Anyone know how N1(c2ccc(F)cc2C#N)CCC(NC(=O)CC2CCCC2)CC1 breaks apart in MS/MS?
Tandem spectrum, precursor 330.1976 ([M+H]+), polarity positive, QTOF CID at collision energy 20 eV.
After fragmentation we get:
+++ [above 30% of base peak]: 220.125 [C12H15FN3+], 330.198 [C19H25FN3O+] | ++ [5-30%]: 83.086 [C6H11+], 111.081 [C7H11O+], 203.099 [C12H12FN2+]
